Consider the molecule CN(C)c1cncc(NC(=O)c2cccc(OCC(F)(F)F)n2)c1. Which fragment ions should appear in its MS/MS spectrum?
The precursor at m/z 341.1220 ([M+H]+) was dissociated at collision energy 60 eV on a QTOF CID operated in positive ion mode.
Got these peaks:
mz[78.0344]=26.0
mz[80.0500]=3.2
mz[93.0215]=27.1
mz[94.0656]=3.3
mz[95.0370]=4.4
mz[109.0764]=4.9
mz[110.0840]=2.0
mz[120.0323]=8.9
mz[121.0400]=24.9
mz[123.0558]=3.7
mz[135.0560]=8.6
mz[136.0875]=4.9
mz[137.0714]=2.2
mz[148.0508]=49.2
mz[158.0416]=6.4
mz[162.0666]=2.7
mz[164.0822]=100.0
mz[176.0324]=8.7
mz[178.0476]=4.0
mz[229.1090]=2.3
